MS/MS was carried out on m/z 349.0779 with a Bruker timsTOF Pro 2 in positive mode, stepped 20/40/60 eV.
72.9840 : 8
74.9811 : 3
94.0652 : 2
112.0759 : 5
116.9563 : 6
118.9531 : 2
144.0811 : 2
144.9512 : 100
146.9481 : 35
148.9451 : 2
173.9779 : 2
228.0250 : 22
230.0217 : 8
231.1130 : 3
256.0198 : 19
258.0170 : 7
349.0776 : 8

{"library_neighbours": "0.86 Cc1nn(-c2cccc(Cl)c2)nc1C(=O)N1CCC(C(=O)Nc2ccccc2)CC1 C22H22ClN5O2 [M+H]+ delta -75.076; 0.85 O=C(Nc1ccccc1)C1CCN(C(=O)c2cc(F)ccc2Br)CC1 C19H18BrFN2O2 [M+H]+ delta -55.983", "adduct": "[M+H]+", "formula": "C17H17ClN2O2S", "fragments": "256.0198 C11H11ClNO2S+; 228.0250 C10H11ClNOS+; 144.9512 C5H2ClOS+; 116.9563 C4H2ClS+; 112.0759 C6H10NO+", "groups": "amide, benzene ring, piperidine, thiophene, aryl chloride", "smiles": "O=C(c1ccc(Cl)s1)N1CCC(C(=O)Nc2ccccc2)CC1"}
